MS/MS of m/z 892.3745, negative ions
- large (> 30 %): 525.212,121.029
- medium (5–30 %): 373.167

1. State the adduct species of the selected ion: [M+HCOO]-
2. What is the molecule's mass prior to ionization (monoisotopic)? 847.3779
3. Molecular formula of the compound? C46H57NO14
4. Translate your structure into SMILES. CCCCCC(=O)NC(c1ccccc1)C(O)C(=O)OC1CC2(O)C(OC(=O)c3ccccc3)C3C4(OC(C)=O)COC4CC(O)C3(C)C(=O)C(OC(C)=O)C(=C1C)C2(C)C
5. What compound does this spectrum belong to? Taxol C
6. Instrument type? Orbitrap ID-X
7. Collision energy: NCE 15
